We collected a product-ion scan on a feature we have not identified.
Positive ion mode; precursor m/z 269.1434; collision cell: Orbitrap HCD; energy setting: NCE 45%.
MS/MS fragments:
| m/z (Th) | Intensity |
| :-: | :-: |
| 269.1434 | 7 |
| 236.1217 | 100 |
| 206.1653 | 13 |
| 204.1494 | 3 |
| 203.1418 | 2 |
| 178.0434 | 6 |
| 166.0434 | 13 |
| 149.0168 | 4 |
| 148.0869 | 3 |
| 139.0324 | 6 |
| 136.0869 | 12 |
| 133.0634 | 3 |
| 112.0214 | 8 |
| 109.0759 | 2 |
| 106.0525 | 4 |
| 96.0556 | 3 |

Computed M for [M+H]+: 269.1434 - 1.0073 = 268.1361
There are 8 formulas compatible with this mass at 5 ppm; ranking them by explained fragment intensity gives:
C12H20N4OS +1.3 ppm, 100%
C11H22ClFN2O2 +2.8 ppm, 65%
C10H22FN2O3P +3.4 ppm, 55%
C7H15F3N8 -3.9 ppm, 9%
Evidence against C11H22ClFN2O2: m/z 206.1653 is matched only by C12H20N3+ from C12H20N4OS.
Note: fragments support C12H20N4OS best. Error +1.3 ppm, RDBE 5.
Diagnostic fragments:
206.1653 C12H20N3+, loss of HNOS
166.0434 C7H8N3S+, loss of C5H13NO
136.0869 C7H10N3+, loss of C5H11NOS
133.0634 C7H7N3+, loss of C5H14NOS
106.0525 C6H6N2+, loss of C6H15N2OS
Confirmed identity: 5-imino-4-[(3-methylbutyl)amino]-6H,7H,8H-5lambda6-thiopyrano[3,2-d]pyrimidin-5-one, C12H20N4OS, CC(C)CCNc1ncnc2c1S(=N)(=O)CCC2
